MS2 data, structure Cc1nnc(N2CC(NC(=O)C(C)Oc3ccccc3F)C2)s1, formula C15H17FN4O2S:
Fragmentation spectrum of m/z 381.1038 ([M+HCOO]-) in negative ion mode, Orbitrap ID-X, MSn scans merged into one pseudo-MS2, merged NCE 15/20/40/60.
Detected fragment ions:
strong (>30%): 335.098 287.097 162.056 111.025 99.002 57.976
medium (5-30%): 315.092 160.077 144.046 142.066 140.029 134.061 134.025 118.030 114.013 108.046 92.051 67.030 44.998 41.014
